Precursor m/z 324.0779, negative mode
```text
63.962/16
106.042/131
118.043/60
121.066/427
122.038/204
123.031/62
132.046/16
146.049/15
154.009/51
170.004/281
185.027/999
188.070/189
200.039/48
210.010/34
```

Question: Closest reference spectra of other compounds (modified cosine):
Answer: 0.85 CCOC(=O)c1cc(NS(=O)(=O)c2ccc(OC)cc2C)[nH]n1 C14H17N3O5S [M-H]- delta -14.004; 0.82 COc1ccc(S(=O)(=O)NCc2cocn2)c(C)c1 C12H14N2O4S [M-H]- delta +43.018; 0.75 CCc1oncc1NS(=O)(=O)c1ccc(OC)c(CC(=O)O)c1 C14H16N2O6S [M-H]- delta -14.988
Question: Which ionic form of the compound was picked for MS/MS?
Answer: [M-H]-
Question: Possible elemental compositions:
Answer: C12H13ClFN7O (-0.7 ppm), C9H16FN5O5S (-1.4 ppm), C12H15N5O4S (+2.2 ppm); 67 CHNOPSFCl formulas within 10 ppm
Question: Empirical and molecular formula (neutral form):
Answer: C12H15N5O4S
Question: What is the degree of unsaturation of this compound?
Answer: 8
Question: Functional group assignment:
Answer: amide; methoxy; sulfonamide; benzene ring
Question: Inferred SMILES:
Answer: CNC(=O)c1nn[nH]c1NS(=O)(=O)c1ccc(OC)c(C)c1
Question: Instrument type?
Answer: Bruker timsTOF Pro 2
Question: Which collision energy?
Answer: 40 eV
Question: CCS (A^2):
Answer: 175.1
